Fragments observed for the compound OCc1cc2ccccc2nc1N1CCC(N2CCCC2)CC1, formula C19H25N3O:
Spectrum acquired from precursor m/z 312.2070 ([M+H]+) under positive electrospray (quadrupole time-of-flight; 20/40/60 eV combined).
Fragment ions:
m/z=312.2076; i=0.99; ann=C19H26N3O+ / m/z=241.1343; i=0.63; ann=C15H17N2O+ / m/z=223.1237; i=0.13; ann=C15H15N2+ / m/z=187.0875; i=0.34; ann=C11H11N2O+ / m/z=181.0778; i=0.10; ann=C12H9N2+ / m/z=169.0769; i=0.26; ann=C11H9N2+ / m/z=142.0661; i=1.00; ann=C10H8N+ / m/z=115.0548; i=0.19
